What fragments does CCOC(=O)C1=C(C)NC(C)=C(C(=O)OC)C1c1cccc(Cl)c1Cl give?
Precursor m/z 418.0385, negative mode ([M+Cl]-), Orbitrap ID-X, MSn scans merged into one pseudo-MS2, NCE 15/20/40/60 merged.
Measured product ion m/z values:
m/z = 105.0584; 140.0350; 144.9613; 149.0479; 163.0637; 182.0453; 196.0607; 236.0920; 300.0421; 336.0182; 350.0335; 382.0602
relative abundance = 0.03; 0.09; 1.00; 0.05; 0.04; 0.08; 0.09; 0.40; 0.04; 0.13; 0.07; 0.96
